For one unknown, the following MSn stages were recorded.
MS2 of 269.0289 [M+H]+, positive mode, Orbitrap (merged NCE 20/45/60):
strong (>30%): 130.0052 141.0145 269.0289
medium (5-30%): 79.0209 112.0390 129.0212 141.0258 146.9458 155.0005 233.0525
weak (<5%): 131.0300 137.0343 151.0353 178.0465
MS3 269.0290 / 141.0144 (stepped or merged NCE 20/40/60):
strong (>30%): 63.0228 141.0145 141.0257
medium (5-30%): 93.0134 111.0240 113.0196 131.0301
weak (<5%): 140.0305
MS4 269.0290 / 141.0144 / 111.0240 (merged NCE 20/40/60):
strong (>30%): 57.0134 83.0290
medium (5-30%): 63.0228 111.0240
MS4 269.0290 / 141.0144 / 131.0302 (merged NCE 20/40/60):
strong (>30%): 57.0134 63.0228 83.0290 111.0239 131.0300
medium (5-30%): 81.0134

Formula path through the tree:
C12H8ClF2N2O+, minus C5H5ClN2 gives C7H3F2O+
Which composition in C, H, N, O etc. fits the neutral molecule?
C12H7ClF2N2O
Structure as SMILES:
O=C(Nc1ccc(Cl)nc1)c1ccc(F)c(F)c1
